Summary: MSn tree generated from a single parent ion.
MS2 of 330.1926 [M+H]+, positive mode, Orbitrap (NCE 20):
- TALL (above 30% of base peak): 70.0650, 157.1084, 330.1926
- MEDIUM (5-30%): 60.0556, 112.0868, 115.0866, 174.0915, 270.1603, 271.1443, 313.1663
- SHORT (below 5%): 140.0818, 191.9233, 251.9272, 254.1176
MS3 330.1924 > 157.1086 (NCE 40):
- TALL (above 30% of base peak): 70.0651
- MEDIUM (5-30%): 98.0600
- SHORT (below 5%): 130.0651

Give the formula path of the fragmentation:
C17H24N5O2+ -(C11H11NO)-> C6H13N4O+
- Which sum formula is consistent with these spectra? C17H23N5O2
- Putative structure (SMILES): c1cccc2c(OC)cc(NC(=O)C(N)CCCN=C(N)N)cc12
- What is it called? H-Arg-4MbetaNA
